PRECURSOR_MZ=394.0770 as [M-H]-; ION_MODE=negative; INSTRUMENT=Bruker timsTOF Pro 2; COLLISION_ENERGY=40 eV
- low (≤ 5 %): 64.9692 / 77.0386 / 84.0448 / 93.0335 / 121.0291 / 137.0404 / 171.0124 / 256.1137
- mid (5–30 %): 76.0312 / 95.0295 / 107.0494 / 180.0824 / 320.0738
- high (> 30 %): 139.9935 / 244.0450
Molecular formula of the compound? C18H18FNO6S. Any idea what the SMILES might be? COc1ccc(S(=O)(=O)N2CCOCC2c2cccc(F)c2)cc1C(=O)O.
